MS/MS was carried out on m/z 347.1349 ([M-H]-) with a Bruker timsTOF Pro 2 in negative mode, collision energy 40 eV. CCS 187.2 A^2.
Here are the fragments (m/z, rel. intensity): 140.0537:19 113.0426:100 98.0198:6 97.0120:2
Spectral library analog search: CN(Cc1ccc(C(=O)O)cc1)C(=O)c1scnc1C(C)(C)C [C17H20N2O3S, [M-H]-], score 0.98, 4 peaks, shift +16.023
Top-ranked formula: C17H21FN4OS
Give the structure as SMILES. CC(C)(C)c1ncsc1C(=O)NC1CCN(c2ncccc2F)C1
